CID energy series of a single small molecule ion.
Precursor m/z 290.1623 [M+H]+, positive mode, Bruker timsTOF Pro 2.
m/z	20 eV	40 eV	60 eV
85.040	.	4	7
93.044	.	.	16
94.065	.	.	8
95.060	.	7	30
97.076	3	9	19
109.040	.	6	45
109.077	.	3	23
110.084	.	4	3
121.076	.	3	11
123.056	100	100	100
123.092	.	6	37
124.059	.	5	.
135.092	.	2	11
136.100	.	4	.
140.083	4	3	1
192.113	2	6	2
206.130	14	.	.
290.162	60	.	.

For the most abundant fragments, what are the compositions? 206.130 C11H16N3O+, 135.092 C8H11N2+, 123.092 C7H11N2+, 123.056 C6H7N2O+, 121.076 C7H9N2+, 109.077 C6H9N2+, 109.040 C5H5N2O+, 97.076 C5H9N2+
Neutral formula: C14H19N5O2
Which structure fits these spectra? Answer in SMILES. Cc1cnn(C)c1C(=O)NC1CCCC1Oc1cn[nH]c1
